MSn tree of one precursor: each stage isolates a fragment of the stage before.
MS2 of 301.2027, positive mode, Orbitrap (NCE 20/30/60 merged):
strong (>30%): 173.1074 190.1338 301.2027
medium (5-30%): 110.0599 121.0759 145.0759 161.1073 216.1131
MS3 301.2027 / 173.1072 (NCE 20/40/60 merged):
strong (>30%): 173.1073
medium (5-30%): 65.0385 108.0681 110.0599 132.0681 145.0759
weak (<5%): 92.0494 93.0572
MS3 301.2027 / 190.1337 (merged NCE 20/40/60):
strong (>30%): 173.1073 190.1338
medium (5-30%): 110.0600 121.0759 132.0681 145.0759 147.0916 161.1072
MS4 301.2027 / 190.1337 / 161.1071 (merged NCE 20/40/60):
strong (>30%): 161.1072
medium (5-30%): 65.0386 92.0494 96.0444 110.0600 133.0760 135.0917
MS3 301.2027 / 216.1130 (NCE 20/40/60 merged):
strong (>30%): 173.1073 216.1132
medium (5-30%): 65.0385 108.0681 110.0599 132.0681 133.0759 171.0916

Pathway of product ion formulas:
C17H25N4O+, minus C6H12N2O gives C11H13N2+
C17H25N4O+, minus C6H9NO gives C11H16N3+, minus CH3N gives C10H13N2+
C17H25N4O+, minus C5H11N gives C12H14N3O+
Adduct	[M+H]+
Formula	C17H24N4O
Smiles	CC(NC(=O)N1Cc2cccnc2N2CCCC2C1)C1CC1
